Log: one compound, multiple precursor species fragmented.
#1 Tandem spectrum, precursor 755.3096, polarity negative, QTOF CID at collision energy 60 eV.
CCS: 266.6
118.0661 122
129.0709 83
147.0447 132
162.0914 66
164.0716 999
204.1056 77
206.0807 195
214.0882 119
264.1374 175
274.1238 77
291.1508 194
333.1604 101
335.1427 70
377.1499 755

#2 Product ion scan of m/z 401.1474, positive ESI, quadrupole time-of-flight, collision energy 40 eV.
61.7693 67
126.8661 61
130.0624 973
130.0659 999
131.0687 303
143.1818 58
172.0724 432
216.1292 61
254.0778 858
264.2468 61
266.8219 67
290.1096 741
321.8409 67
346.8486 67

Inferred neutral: 378.1584 from 755.3096 as [2M-H]-; 378.1582 from 401.1474 as [M+Na]+
1. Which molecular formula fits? C22H22N2O4
2. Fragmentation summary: from the [2M-H]- precursor, 377.1499 C22H21N2O4-; 291.1508 C19H19N2O-; 206.0807 C11H12NO3-; 164.0716 C9H10NO2-; 147.0447 C9H7O2-
3. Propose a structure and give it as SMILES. CC(=O)N1C=Cc2ccccc2C1CC(=O)NC(Cc1ccccc1)C(=O)O
